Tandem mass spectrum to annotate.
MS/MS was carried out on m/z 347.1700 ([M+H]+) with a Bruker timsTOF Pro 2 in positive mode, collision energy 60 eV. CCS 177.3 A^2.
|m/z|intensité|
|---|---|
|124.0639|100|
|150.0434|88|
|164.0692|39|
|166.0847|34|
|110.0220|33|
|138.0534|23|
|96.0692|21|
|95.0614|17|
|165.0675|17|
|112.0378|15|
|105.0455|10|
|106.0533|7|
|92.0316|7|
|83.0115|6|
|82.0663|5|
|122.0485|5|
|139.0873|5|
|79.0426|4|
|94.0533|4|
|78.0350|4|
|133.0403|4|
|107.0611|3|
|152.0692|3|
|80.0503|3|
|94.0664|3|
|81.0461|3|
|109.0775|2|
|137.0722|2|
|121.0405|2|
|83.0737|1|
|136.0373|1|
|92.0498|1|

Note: [M+H]+ assumed; M = 347.1700 - 1.0073 = 346.1627 Da.
Mass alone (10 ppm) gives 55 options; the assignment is C15H21F3N4O2, error +3.1 ppm, RDBE 6.
Interpretation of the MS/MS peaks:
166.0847 C7H11F3N+, loss of C8H11N3O2
165.0675 C8H9N2O2+, loss of C7H13F3N2
164.0692 C7H9F3N+, loss of C8H13N3O2
138.0534 C5H7F3N+, loss of C10H15N3O2
112.0378 C3H5F3N+, loss of C12H17N3O2
110.0220 C3H3F3N+, loss of C12H19N3O2
96.0692 C5H8N2+, loss of C10H14F3N2O2
Fragment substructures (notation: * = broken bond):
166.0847 *CC1CCN(CC(F)(F)F)C1
165.0675 *C(=O)Nc1cc(C)cnc1OC
164.0692 *CC1CCN(CC(F)(F)F)C1
138.0534 *CCN(C*)CC(F)(F)F
Result: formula C15H21F3N4O2, SMILES COc1ncc(C)cc1NC(=O)NCC1CCN(CC(F)(F)F)C1
